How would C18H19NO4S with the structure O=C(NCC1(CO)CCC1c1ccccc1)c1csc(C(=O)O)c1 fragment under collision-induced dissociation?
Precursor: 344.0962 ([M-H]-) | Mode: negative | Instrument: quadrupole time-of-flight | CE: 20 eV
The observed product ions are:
300.1075 [1000] (C17H18NO2S-) / 159.0815 [82] (C11H11O-) / 298.0923 [60] (C17H16NO2S-) / 282.0970 [30] (C17H16NOS-) / 216.1029 [21] (C13H14NO2-)
